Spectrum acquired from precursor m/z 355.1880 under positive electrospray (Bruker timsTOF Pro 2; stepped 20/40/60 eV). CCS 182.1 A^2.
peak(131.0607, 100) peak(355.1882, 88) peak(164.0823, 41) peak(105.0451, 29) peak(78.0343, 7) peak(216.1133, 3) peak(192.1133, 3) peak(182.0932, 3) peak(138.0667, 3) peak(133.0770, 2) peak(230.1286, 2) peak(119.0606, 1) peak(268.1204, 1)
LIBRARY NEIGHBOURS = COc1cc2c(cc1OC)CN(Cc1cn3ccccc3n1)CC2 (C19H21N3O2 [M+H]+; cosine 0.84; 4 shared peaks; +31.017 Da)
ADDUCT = [M+H]+
CANDIDATE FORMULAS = C18H22N6O2 (+0.8 ppm), C17H35ClOS2 (-3.0 ppm), C19H31O2PS (+7.0 ppm); 51 CHNOPSFCl formulas within 10 ppm
FORMULA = C18H22N6O2
SMILES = Cn1ccnc(NCC2CN(Cc3cn4ccccc4n3)CCO2)c1=O
NAME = 3-({[4-({imidazo[1,2-a]pyridin-2-yl}methyl)morpholin-2-yl]methyl}amino)-1-methyl-1,2-dihydropyrazin-2-one
